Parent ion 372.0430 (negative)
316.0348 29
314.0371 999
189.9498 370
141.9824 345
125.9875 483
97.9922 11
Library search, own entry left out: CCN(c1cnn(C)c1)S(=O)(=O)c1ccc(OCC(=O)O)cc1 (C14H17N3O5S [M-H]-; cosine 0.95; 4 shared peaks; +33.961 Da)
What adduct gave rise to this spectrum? [M-H]-
Exact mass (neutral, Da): 373.0499
Elemental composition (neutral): C14H16ClN3O5S
Formula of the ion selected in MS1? C14H15ClN3O5S-
Compound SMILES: CCN(c1cnn(C)c1)S(=O)(=O)c1ccc(OCC(=O)O)c(Cl)c1
Assigned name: 2-{2-chloro-4-[ethyl(1-methyl-1H-pyrazol-4-yl)sulfamoyl]phenoxy}acetic acid
Instrument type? Bruker timsTOF Pro 2
CE: stepped 20/40/60 eV
Collision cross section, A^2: 184.1
